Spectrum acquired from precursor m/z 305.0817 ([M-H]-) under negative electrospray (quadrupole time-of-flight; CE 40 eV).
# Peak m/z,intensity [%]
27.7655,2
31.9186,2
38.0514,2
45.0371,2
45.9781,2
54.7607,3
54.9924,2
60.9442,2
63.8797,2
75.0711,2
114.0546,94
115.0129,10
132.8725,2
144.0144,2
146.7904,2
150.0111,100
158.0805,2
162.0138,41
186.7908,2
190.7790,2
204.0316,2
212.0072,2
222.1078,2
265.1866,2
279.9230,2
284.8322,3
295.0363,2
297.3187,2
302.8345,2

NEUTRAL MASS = 306.0884
PRECURSOR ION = C14H14ClN4O2-
FRAGMENTS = 114.0546 C5H8NO2-
FORMULA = C14H15ClN4O2
RDBE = 9
GROUPS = carboxylic acid; tertiary amine; benzene ring; pyrrolidine; aryl chloride
SMILES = O=C(O)C1CCCN1Cc1cn(-c2ccc(Cl)cc2)nn1
